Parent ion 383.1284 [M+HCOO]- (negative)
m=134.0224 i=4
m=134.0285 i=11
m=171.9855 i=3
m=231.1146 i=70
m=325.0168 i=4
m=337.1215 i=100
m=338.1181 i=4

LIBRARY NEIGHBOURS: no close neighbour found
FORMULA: C16H22N2O4S
NEUTRAL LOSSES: CH2O2 (formic acid from the adduct) to 337.1215
GROUPS: amide, sulfone, tertiary amine, benzene ring, piperazine
SMILES: CS(=O)(=O)CCN1CCN(C(=O)C2COc3ccccc32)CC1
INSTRUMENT: Bruker timsTOF Pro 2
COLLISION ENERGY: 20 eV
CCS: 191.8
